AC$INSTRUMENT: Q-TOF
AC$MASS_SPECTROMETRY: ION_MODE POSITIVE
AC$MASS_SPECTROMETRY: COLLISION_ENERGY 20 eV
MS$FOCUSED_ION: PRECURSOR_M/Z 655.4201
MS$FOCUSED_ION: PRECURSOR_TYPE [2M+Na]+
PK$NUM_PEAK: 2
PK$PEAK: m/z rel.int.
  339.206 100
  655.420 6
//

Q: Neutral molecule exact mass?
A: 316.2151
Q: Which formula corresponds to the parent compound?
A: C19H28N2O2
